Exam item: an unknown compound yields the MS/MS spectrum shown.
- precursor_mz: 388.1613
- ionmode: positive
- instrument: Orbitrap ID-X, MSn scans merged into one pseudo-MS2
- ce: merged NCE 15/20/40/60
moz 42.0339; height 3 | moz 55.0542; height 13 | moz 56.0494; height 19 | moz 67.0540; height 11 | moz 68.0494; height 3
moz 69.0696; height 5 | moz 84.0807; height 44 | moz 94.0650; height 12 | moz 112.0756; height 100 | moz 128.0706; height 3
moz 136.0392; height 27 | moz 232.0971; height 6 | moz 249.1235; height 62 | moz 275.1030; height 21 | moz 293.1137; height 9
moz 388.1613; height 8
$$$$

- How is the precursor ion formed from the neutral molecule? [M+H]+
- Which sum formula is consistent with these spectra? C18H21N5O5
- Output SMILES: Cc1noc(CNC(=O)N2CCC(C(=O)Nc3ccc4c(c3)OCO4)CC2)n1
